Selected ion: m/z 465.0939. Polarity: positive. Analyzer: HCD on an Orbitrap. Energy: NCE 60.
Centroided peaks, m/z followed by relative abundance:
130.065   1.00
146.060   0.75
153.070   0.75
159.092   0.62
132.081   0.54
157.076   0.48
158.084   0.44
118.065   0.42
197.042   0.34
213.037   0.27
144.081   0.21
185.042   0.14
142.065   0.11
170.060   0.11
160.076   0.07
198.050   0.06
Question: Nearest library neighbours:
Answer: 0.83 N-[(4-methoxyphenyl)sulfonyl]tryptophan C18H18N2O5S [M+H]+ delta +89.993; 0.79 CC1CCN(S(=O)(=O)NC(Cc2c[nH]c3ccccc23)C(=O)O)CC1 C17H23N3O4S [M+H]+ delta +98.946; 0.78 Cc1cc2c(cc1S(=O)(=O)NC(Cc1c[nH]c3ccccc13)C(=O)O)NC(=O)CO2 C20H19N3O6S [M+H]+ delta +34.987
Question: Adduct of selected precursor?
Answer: [M+H]+
Question: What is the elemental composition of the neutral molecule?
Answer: C24H20N2O4S2
Question: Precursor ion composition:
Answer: C24H21N2O4S2+
Question: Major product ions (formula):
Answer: 159.092 C10H11N2+; 158.084 C10H10N2+; 157.076 C10H9N2+; 132.081 C9H10N+; 130.065 C9H8N+
Question: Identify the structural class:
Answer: Organic acids and derivatives > Carboxylic acids and derivatives > Amino acids, peptides, and analogues
Question: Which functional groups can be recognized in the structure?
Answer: carboxylic acid; sulfonamide; benzene ring; indole; thiophene; alkyne
Question: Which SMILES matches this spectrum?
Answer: Cc1ccc(C#Cc2ccc(S(=O)(=O)NC(Cc3c[nH]c4ccccc34)C(=O)O)s2)cc1
